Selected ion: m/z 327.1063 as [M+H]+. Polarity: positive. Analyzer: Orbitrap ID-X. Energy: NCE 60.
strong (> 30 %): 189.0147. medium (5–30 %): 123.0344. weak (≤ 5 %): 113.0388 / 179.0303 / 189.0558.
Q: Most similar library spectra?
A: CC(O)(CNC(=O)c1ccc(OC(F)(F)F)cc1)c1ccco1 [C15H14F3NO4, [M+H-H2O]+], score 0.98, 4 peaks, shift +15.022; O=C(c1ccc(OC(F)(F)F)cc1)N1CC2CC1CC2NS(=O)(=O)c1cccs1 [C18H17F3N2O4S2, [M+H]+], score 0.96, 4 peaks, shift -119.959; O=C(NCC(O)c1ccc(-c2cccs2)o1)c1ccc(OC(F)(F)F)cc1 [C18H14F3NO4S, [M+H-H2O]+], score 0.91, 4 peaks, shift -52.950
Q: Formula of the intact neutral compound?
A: C14H13F3N4O2
Q: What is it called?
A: 3-METHYL-7-[4-(TRIFLUOROMETHOXY)BENZOYL]-5H,6H,7H,8H-[1,2,4]TRIAZOLO[4,3-A]PYRAZINE
Q: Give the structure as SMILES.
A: Cc1nnc2n1CCN(C(=O)c1ccc(OC(F)(F)F)cc1)C2
